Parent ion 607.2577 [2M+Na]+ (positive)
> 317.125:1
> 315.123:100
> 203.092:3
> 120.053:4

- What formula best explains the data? C14H17FN4O2
- Substructures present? urea; benzene ring; pyrazole; aryl fluoride
- Structure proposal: CC(CNC(=O)Nc1ccn(C)n1)Oc1ccccc1F
- Instrument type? Bruker timsTOF Pro 2
- Energy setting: 40 eV
- CCS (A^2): 244.1
